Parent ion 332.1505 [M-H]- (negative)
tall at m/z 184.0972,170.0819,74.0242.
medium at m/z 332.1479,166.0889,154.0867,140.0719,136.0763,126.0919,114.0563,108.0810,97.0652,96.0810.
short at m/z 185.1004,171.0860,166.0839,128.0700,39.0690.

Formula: C18H23NO5
Fragments: 184.0972 C9H14NO3-, 170.0819 C8H12NO3-, 74.0242 C2H4NO2-
Smiles: O=C(COCCc1ccccc1)N1CC2COCCC2(C(=O)O)C1
Name: (3aS,7aS)-2-[2-(2-phenylethoxy)acetyl]-octahydropyrano[3,4-c]pyrrole-7a-carboxylic acid
Instrument: Bruker timsTOF Pro 2
Collision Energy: 40 eV
Ccs: 204.9
